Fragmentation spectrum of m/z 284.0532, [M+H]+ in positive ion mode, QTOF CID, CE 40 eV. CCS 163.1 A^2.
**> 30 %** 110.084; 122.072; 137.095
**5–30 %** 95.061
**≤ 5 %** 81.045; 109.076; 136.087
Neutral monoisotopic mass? 283.0449. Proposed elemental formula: C11H13N3O2S2. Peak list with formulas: 136.087 C7H10N3+, 122.072 C6H8N3+, 95.061 C5H7N2+. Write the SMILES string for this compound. CN(C)c1ccc(NS(=O)(=O)c2cccs2)cn1.
